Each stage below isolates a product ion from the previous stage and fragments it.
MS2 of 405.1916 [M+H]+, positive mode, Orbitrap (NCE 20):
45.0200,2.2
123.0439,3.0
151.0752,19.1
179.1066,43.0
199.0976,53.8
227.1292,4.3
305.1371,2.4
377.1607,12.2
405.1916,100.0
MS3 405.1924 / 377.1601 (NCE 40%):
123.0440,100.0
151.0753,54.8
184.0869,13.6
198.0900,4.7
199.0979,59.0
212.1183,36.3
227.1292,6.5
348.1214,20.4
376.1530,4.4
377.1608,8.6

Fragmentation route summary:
C23H25N4O3+, minus C2H4 gives C21H21N4O3+
Q: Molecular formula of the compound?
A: C23H24N4O3
Q: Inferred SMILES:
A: CCOc1ccc(Cc2nc(-c3cccc(-c4ccnn4C)c3)no2)cc1OCC
Q: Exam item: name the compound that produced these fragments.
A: 5-[(3,4-DIETHOXYPHENYL)METHYL]-3-[3-(1-METHYL-1H-PYRAZOL-5-YL)PHENYL]-1,2,4-OXADIAZOLE
